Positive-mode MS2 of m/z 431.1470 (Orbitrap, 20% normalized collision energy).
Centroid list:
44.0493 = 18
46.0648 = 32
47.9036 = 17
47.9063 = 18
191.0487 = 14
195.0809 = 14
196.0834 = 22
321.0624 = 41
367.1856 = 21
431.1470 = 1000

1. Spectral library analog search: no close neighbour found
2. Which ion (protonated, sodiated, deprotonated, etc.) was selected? [M+H]+
3. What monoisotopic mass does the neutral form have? 430.1399
4. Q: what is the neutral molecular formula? C17H21F3N6O2S
5. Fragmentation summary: 321.0624 C11H12F3N4O2S+
6. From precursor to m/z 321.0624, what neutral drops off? C6H10N2
7. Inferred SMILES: CCn1cc(S(=O)(=O)N2CC3CN(c4nccc(C(F)(F)F)n4)CC3C2)nc1C
